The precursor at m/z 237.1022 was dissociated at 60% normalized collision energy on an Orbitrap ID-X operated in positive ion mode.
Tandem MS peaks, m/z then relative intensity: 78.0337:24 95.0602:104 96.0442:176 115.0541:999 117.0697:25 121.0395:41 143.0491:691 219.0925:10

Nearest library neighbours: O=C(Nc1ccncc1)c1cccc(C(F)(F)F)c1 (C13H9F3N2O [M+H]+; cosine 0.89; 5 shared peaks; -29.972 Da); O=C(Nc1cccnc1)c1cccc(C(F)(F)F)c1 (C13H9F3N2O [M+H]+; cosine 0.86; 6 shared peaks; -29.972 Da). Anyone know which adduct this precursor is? [M+H]+. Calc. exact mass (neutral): 236.0950. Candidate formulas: C15H12N2O (-0.2 ppm), C7H13F5N2O (+0.5 ppm), C7H14ClFN6 (-1.4 ppm), C7H16N4O3S (+2.6 ppm). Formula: C15H12N2O. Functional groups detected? benzene ring. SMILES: c12ccccc1CC1(C2)C(=O)N=C2C=CC=CN21.
